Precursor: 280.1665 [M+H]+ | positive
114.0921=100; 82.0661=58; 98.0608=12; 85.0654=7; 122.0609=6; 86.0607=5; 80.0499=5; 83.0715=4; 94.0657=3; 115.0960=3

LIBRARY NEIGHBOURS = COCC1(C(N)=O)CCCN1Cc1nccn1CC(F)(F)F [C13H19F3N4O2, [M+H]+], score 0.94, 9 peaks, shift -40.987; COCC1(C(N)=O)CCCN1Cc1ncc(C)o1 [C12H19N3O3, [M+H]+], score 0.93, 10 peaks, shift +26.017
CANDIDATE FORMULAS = C11H22FN3O4 (-0.8 ppm), C12H26NO4P (-2.6 ppm), C14H21N3O3 (+3.3 ppm), C14H21F4N (-6.4 ppm); 12 CHNOPSFCl formulas within 10 ppm
FORMULA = C14H21N3O3
GROUPS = amide; methoxy; tertiary amine; pyrrolidine
SMILES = COCC1(C(N)=O)CCCN1Cc1ncc(C2CC2)o1
INSTRUMENT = Bruker timsTOF Pro 2
COLLISION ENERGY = 60 eV
CCS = 164.1
